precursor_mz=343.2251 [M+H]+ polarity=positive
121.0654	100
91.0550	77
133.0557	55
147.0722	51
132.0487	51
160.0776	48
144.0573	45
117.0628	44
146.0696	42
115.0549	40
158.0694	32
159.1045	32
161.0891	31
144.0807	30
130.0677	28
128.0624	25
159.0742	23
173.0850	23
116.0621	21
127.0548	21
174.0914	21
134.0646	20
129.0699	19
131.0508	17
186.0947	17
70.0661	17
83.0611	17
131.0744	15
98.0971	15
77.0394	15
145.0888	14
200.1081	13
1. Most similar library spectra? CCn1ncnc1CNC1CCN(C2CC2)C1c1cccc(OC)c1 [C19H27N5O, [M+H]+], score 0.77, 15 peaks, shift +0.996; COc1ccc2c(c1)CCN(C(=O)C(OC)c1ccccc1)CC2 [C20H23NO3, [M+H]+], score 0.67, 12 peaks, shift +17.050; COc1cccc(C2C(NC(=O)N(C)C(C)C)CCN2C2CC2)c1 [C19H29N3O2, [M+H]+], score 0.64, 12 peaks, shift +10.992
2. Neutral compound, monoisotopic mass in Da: 342.2168
3. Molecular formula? C18H26N6O
4. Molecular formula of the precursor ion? C18H27N6O+
5. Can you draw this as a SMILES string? COc1cccc(C2C(NC(C)c3nnnn3C)CCN2C2CC2)c1
6. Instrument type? Bruker timsTOF Pro 2
7. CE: 60 eV
8. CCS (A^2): 182.4
